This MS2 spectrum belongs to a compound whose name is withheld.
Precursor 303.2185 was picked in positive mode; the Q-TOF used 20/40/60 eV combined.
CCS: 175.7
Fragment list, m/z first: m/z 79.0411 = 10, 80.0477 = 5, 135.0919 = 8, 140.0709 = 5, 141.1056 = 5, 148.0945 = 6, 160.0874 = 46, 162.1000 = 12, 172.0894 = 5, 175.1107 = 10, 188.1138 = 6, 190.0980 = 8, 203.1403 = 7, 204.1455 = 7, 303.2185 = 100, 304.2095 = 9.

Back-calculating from [M+H]+, 303.2185 - 1.0073 yields a neutral mass of 302.2112 Da.
Tolerance 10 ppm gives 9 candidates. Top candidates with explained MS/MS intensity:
C17H26N4O +1.9 ppm, 66%
C15H31N2O2P -3.6 ppm, 49%
C16H31ClN2O -4.2 ppm, 40%
C10H23FN10 +7.0 ppm, 33%
Of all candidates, C17H26N4O explains the product ions best (+1.9 ppm, RDBE 7).
Can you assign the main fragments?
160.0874 C9H10N3+, loss of C8H17NO
135.0919 C8H11N2+, loss of C9H16N2O
80.0477 C5H6N+, loss of C12H21N3O
79.0411 C5H5N+, loss of C12H22N3O
Parts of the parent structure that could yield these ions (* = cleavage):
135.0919 *c1cc(C)nc(C2CC2)n1
80.0477 *CC1CCCN1*
The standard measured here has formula C17H26N4O and structure Cc1cc(N2CCCC2CN2CCOCC2)nc(C2CC2)n1.
